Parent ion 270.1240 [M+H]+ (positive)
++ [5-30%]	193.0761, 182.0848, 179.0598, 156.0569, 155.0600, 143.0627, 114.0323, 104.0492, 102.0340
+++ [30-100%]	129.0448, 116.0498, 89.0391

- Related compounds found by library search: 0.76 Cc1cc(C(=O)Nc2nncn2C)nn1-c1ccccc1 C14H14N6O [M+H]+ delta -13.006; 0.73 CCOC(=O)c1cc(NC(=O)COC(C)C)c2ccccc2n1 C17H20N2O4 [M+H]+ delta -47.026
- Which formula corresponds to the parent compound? C15H15N3O2
- Tentative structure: CC1(c2nc(-c3cccc4[nH]ccc34)no2)CCOC1
- Instrument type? Bruker timsTOF Pro 2
- CE: 60 eV
- CCS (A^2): 160.3
